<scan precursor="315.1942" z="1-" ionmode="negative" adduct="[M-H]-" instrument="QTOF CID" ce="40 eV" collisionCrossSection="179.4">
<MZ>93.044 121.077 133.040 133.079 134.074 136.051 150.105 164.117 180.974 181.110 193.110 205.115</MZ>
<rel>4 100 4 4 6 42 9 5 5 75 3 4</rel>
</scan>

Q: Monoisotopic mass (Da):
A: 316.2012
Q: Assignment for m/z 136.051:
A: C6H6N3O-
Q: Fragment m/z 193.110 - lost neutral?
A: C7H10N2
Q: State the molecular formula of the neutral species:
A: C16H24N6O
Q: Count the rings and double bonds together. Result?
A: 8
Q: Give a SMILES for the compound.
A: N1(CC(=O)Nc2c(C)nn(C)c2C)CCCC(c2ccn[nH]2)C1
